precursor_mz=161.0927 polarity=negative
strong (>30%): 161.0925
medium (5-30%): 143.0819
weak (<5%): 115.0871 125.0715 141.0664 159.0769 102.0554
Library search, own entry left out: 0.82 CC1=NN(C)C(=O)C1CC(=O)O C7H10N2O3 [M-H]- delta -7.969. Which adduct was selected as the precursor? [M-H]-. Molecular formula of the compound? C6H14N2O3. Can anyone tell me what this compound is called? 5-hydroxylysine. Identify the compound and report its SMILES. NCC(O)CCC(N)C(=O)O. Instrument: Orbitrap ID-X. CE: stepped or merged NCE 20/45/60.
